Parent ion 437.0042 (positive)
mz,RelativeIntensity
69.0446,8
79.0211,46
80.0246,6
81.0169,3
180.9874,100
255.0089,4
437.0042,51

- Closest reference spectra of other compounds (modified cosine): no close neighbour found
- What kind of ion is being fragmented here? [M+H]+
- Proposed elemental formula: C20H15Cl3N2OS
- What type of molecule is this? Benzothiophenes / 1-benzothiophenes
- What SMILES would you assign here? c1ccc(Cl)c2scc(COC(Cn3ccnc3)c3ccc(Cl)cc3Cl)c12
- Assigned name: Sertaconazole
- MS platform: Orbitrap ID-X
- Energy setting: NCE 20%
